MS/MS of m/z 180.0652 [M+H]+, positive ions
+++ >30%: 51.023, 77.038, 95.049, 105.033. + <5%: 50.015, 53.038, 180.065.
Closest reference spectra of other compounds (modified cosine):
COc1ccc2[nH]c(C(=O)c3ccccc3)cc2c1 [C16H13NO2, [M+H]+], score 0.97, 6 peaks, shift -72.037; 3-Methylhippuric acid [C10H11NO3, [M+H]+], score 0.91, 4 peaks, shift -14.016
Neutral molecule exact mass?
179.0582
Neutral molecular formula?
C9H9NO3
Precursor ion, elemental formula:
C9H10NO3+
Which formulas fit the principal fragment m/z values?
105.033 C7H5O+; 77.038 C6H5+
Can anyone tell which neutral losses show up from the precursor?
C2H5NO2 (glycine) to 105.033
Calc. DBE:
6
What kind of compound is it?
Benzenoids > Benzene and substituted derivatives > Benzoic acids and derivatives
NPClassifier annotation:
Amino acids and Peptides; Small peptides
Which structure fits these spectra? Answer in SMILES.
O=C(O)CNC(=O)c1ccccc1
Assigned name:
Hippuric acid
Organism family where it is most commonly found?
Hominidae
Which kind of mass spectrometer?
Orbitrap ID-X, MSn scans merged into one pseudo-MS2
Which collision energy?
merged NCE 15/20/40/60
